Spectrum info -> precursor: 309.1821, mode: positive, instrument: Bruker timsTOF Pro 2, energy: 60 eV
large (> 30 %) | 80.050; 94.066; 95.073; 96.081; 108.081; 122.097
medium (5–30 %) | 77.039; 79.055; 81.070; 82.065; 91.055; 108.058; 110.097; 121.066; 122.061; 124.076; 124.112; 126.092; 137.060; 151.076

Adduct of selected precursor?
[M+H-H2O]+
Ion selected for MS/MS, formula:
C17H21N6+
Base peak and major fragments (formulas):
96.081 C6H10N+; 95.073 C6H9N+; 80.050 C5H6N+
Determine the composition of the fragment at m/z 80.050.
C5H6N+
How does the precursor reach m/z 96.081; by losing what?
C11H11N5
Chemical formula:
C17H22N6O
Unsaturation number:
10
Connectivity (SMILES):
O=C(Nc1cnn(Cc2ccccn2)c1)N1CCCC12CCNC2
